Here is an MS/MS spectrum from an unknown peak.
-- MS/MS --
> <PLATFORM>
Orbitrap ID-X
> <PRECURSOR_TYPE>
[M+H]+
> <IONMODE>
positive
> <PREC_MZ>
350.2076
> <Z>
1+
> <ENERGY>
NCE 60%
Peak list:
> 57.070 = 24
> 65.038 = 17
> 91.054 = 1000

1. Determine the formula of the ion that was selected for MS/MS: C18H28N3O4+
2. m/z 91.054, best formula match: C7H7+
3. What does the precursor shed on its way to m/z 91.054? C11H21N3O4
4. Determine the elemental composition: C18H27N3O4
5. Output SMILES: CC(C)(C)OC(=O)N1CCC(NC(=O)OCc2ccccc2)C(N)C1
